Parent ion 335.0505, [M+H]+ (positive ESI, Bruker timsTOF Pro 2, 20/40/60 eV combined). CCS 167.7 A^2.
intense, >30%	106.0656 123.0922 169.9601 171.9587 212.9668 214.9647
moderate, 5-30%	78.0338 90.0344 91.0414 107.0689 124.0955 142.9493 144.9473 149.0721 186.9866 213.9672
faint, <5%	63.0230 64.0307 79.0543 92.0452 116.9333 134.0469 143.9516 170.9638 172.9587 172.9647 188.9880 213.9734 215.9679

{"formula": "C14H15BrN4O", "smiles": "Cc1nc(NC(=O)NC(C)c2ccccn2)ccc1Br"}
